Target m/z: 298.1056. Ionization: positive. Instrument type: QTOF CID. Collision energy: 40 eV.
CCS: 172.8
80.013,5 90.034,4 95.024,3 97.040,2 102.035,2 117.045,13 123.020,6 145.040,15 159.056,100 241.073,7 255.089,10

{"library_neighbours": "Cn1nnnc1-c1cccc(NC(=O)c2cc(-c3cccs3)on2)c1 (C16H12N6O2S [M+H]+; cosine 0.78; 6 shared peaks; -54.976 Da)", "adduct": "[M+H]+", "formula": "C13H11N7O2", "smiles": "Cn1nnnc1-c1cccc(NC(=O)c2ccc(=O)[nH]n2)c1"}
